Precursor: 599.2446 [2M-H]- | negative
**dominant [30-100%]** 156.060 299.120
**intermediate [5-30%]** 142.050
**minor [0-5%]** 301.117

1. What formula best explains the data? C12H20N4O3S
2. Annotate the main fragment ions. 156.060 C6H10N3S-, 142.050 C6H8NO3-
3. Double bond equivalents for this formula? 5
4. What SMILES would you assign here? CC(C)(C)c1nnc(NC(=O)NC2(CO)CCOC2)s1
5. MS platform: Bruker timsTOF Pro 2
6. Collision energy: stepped 20/40/60 eV
7. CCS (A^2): 252.0
